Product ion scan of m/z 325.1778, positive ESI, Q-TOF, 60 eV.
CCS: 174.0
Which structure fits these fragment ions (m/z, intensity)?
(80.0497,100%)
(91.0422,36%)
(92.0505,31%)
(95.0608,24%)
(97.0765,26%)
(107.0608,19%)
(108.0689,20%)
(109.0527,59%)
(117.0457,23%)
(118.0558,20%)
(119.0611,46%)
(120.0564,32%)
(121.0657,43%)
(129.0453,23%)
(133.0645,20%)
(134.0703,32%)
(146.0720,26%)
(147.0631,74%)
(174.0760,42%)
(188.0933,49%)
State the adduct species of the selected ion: [M+H]+. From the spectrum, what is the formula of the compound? C17H20N6O. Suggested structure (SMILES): c1(C)cc(C)n(-c2cncc(NCc3ccnc(OCC)c3)n2)n1. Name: 6-(3,5-dimethyl-1H-pyrazol-1-yl)-N-[(2-ethoxypyridin-4-yl)methyl]pyrazin-2-amine.
